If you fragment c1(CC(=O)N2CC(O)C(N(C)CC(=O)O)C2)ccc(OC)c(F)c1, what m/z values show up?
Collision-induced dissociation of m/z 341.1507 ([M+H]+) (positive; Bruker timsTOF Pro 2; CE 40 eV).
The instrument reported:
strong (>30%): 139.056 [C8H8FO+]
medium (5-30%): 68.050 [C4H6N+] 86.061 [C4H8NO+] 90.056 [C3H8NO2+] 102.056 [C4H8NO2+] 114.055 [C5H8NO2+] 129.103 [C6H13N2O+] 131.082 [C5H11N2O2+] 175.108 [C7H15N2O3+]
weak (<5%): 84.045 [C4H6NO+] 98.084 [C5H10N2+] 105.034
Collision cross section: 177.6
